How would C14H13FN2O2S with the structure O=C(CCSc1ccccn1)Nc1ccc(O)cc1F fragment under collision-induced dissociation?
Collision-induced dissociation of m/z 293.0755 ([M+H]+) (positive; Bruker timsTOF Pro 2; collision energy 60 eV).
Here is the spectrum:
MINOR: 81.034	138.036	140.052	164.051 | MODERATE: 83.029	99.024	108.045	111.024	128.051 | MAJOR: 78.034	112.022	126.035
